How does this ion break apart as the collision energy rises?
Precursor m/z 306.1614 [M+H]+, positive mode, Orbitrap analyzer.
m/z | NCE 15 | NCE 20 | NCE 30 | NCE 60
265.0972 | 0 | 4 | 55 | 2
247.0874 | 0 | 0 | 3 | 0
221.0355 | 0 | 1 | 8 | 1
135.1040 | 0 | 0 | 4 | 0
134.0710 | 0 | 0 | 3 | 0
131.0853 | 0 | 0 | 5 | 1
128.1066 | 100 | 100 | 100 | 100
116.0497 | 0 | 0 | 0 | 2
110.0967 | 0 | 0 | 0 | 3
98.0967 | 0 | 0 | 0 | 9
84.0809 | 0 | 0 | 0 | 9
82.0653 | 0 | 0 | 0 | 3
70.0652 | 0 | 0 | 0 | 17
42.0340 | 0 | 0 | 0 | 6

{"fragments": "128.1066 C7H14NO+, 70.0652 C4H8N+", "formula": "C16H20FN3O2", "smiles": "Cc1cc(-c2noc(C(C)N3CCOC(C)C3)n2)ccc1F"}
